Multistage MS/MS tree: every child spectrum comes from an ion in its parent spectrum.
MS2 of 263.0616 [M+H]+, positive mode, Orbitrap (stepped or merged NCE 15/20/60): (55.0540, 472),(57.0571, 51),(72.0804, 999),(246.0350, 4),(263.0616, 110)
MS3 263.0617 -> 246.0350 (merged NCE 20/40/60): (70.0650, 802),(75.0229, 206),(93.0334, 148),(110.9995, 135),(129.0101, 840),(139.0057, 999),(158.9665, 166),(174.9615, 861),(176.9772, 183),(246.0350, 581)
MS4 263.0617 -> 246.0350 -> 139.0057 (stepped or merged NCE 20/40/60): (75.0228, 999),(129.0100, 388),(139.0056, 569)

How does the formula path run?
C10H16ClN2O2S+ -(H3N)-> C10H13ClNO2S+
FORMULA	C10H15ClN2O2S
SMILES	CC(C)(CN)NS(=O)(=O)c1ccccc1Cl
